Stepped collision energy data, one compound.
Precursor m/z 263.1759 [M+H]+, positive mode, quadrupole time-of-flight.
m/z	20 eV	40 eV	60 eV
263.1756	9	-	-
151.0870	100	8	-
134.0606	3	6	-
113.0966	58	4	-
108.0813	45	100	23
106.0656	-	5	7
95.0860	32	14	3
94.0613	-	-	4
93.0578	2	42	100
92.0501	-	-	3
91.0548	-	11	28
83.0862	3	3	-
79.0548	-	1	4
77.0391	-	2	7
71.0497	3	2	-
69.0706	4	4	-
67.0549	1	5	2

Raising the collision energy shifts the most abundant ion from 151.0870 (C8H11N2O+) to 93.0578 (C6H7N+).
Fragments	151.0870 C8H11N2O+; 113.0966 C7H13O+; 108.0813 C7H10N+; 95.0860 C7H11+; 93.0578 C6H7N+; 91.0548 C7H7+
Formula	C15H22N2O2
Smiles	Cc1c(NC(C)C2CCOCC2)cccc1C(N)=O
Name	2-methyl-3-{[1-(oxan-4-yl)ethyl]amino}benzamide
